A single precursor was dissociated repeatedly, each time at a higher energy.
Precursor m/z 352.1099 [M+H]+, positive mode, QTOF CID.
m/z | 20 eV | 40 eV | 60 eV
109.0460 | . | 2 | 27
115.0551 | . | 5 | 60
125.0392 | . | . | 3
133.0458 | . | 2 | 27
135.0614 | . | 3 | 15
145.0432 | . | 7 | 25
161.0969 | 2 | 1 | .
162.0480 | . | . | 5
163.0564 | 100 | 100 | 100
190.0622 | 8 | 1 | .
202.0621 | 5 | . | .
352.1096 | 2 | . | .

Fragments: 163.0564 C10H8FO+, 145.0432 C10H6F+, 135.0614 C9H8F+, 133.0458 C9H6F+, 109.0460 C7H6F+
Formula: C19H14FN3O3
Name: N-[(5-fluoro-3-methyl-1-benzofuran-2-yl)methyl]-4-oxo-3,4-dihydroquinazoline-2-carboxamide
Smiles: C(NC(=O)c1nc2ccccc2c(=O)[nH]1)c1oc2ccc(F)cc2c1C
